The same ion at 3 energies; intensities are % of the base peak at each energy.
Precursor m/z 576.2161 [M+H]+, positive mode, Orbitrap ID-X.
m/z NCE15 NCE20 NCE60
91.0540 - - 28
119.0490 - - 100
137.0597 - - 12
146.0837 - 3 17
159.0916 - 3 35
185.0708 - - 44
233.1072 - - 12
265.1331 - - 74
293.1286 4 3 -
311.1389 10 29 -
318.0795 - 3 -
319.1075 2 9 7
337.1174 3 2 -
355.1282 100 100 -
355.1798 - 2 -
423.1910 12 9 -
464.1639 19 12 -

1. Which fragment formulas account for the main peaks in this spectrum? 464.1639 C25H26N3O4S+; 311.1389 C18H19N2O3+; 265.1331 C17H17N2O+; 233.1072 C16H13N2+; 185.0708 C11H9N2O+; 159.0916 C10H11N2+; 146.0837 C9H10N2+; 137.0597 C8H9O2+
2. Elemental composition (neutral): C31H33N3O6S
3. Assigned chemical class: Benzenoids > Benzene and substituted derivatives > Benzenesulfonamides
4. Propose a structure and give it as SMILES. c1ccc(S(=O)(=O)NC(=O)c2ccc(Cc3cn(C)c4ccc(NC(=O)OC5CCCC5)cc34)c(OC)c2)c(C)c1
5. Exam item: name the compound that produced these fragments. zafirlukast
